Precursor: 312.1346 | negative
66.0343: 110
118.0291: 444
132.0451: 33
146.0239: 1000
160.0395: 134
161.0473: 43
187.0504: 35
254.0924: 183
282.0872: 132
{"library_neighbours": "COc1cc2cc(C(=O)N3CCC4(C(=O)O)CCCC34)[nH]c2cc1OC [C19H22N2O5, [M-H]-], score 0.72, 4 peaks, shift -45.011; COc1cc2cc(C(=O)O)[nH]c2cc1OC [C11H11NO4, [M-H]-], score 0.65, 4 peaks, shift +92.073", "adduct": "[M-H]-", "formula": "C17H19N3O3", "rdbe": "10", "smiles": "COc1cc2cc(C(=O)NCCn3cccc3)[nH]c2cc1OC", "instrument": "Orbitrap ID-X", "collision_energy": "60% (normalized)"}
